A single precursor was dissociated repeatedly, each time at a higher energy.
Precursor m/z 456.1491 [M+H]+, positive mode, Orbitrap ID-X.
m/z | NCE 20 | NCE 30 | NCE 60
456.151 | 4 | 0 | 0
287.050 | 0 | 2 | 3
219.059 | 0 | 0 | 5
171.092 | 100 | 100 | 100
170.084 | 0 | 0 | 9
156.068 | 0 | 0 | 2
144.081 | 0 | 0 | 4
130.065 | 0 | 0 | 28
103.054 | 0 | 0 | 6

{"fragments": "171.092 C11H11N2+", "formula": "C25H21N5O2S", "smiles": "Cn1ccnc1C(NC(=O)c1cnc2sc(Cc3ccccc3)cn2c1=O)c1ccccc1"}
